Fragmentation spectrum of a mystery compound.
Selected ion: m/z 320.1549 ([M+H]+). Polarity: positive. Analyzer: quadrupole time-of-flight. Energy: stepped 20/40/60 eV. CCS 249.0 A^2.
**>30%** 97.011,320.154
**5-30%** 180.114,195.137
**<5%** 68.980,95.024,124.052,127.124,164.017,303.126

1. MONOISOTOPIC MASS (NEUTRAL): 319.1467
2. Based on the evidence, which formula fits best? C15H21N5OS
3. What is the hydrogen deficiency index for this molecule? 8
4. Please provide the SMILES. CC(N)C1CCCN(C(=O)c2cn(Cc3cccs3)nn2)C1
